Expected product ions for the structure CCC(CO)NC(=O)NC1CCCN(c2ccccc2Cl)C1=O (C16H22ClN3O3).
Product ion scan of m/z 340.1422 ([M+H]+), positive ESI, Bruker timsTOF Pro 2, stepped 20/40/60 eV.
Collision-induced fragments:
70.065 3 C4H8N+
111.000 2 C6H4Cl+
138.011 11 C7H5ClN+
144.080 3 C10H10N+
180.058 70 C10H11ClN+
207.068 15 C11H12ClN2+
225.079 100 C11H14ClN2O+
251.058 11 C12H12ClN2O2+
